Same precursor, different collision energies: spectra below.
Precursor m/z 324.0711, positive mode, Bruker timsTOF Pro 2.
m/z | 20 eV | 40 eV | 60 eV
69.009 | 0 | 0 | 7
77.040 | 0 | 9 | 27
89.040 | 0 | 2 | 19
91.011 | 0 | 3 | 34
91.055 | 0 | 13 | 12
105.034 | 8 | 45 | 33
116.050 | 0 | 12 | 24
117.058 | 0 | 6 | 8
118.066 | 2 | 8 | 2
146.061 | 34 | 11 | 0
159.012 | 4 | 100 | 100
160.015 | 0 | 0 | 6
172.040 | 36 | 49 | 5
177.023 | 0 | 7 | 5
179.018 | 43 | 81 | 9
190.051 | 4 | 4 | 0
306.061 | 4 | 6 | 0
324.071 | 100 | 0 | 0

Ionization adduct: [M+H]+
Label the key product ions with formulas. 179.018 C4H2F3N4O+; 172.040 C10H6NO2+
Which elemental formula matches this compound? C13H8F3N5O2
Molecular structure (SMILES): O=C(Nc1nnc(C(F)(F)F)[nH]1)c1cc(-c2ccccc2)on1
